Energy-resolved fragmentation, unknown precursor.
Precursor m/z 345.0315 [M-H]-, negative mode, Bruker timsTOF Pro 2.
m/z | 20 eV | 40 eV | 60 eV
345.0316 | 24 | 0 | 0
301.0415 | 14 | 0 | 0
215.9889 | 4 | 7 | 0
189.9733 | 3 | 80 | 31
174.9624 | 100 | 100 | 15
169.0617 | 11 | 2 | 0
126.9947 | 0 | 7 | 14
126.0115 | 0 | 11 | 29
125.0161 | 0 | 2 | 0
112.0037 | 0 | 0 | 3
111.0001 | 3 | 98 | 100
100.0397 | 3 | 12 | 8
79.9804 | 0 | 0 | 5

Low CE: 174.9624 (C6H4ClO2S-) most intense. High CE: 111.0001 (C6H4Cl-) most intense.
FORMULA	C13H15ClN2O5S
SMILES	O=C(O)C1(NC(=O)C(C)NS(=O)(=O)c2ccc(Cl)cc2)CC1
NAME	1-[2-(4-chlorobenzenesulfonamido)propanamido]cyclopropane-1-carboxylic acid
